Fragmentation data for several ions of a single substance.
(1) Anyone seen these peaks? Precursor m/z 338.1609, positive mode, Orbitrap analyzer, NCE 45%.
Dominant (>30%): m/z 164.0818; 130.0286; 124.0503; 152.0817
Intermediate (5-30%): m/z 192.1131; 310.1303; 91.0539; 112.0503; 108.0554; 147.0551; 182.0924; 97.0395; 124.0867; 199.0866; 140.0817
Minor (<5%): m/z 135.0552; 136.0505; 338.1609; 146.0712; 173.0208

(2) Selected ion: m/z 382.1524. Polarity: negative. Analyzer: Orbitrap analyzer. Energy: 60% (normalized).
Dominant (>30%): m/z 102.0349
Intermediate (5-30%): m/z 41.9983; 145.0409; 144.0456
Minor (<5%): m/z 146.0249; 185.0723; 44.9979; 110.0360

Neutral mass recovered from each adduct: 337.1536 from 338.1609 as [M+H]+, 337.1542 from 382.1524 as [M+HCOO]-.
{"formula": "C18H19N5O2", "fragments": "from the [M+H]+ precursor, 192.1131 C10H14N3O+, 164.0818 C8H10N3O+, 152.0817 C7H10N3O+, 130.0286 C8H4NO+, 124.0503 C5H6N3O+", "name": "4-CYANO-N-[1-(3-ETHOXYPYRAZIN-2-YL)PYRROLIDIN-3-YL]BENZAMIDE", "smiles": "CCOc1nccnc1N1CCC(NC(=O)c2ccc(C#N)cc2)C1"}
